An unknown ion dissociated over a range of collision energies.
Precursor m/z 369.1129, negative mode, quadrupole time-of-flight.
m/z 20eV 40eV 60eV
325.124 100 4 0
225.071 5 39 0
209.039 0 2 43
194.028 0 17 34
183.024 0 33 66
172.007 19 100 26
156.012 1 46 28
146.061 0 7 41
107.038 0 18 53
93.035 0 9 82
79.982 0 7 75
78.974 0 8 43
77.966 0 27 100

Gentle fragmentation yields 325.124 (C15H21N2O4S-) as the main ion, while stronger fragmentation makes 77.966 (NO2S-) the main ion.
What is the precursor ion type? [M-H]-. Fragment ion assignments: 325.124 C15H21N2O4S-; 225.071 C10H13N2O2S-; 209.039 C9H9N2O2S-; 183.024 C7H7N2O2S-; 172.007 C6H6NO3S-; 156.012 C6H6NO2S-; 146.061 C9H8NO-; 107.038 C6H5NO-. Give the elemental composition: C16H22N2O6S. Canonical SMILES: CCC1CN(c2ccc(S(N)(=O)=O)cc2C(=O)O)CC2(CCOC2)O1.
